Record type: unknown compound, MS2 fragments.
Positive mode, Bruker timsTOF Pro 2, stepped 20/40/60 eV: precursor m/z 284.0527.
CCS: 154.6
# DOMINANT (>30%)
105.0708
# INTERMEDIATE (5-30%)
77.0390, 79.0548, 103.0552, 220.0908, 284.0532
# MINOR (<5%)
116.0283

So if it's [M+H]+, the molecule itself is 284.0527 - 1.0073 = 283.0454 Da.
10 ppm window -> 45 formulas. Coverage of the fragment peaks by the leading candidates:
C11H13N3O2S2 +1.8 ppm, 100%
C8H14FN3O3S2 -2.3 ppm, 100%
C8H11F2N3O4S +5.6 ppm, 100%
C13H14ClNO2S +7.2 ppm, 100%
C12H14NO3PS +7.9 ppm, 100%
Equal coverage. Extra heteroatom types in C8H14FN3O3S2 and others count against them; C11H13N3O2S2 stands (+1.8 ppm, RDBE 7).
Proposed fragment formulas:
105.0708 C8H9+, loss of C3H5N3O2S2
103.0552 C8H7+, loss of C3H7N3O2S2
79.0548 C6H7+, loss of C5H7N3O2S2
77.0390 C6H5+, loss of C5H9N3O2S2; phenyl
ID: Cc1nnc(NS(=O)(=O)CCc2ccccc2)s1  FORMULA: C11H13N3O2S2
